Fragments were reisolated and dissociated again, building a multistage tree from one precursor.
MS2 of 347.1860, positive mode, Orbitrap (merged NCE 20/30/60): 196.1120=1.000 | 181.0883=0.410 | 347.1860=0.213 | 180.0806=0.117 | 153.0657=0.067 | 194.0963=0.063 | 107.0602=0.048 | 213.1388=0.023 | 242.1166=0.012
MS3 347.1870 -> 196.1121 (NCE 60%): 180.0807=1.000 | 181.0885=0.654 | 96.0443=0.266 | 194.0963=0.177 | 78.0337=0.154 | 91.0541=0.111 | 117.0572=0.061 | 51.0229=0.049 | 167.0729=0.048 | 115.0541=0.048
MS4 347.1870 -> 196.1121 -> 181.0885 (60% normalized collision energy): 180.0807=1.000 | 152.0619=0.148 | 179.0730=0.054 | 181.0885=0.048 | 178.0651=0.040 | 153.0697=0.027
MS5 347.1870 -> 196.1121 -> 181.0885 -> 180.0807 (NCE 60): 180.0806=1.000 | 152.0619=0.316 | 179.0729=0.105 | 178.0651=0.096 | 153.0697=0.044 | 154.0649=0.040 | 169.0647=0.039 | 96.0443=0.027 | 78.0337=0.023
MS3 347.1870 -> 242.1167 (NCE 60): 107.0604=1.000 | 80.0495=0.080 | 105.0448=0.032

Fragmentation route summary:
C21H23N4O+ -(C7H9N3O)-> C14H14N+ -(CH3)-> C13H11N+ -(H)-> C13H10N+
C21H23N4O+ -(C8H9)-> C13H14N4O+
Question: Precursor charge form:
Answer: [M+H]+
Question: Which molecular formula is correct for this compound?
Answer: C21H22N4O
Question: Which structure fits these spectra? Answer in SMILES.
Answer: Cc1ccc(CC(NC(=O)c2n[nH]c3c2CCC3)c2ccccn2)cc1
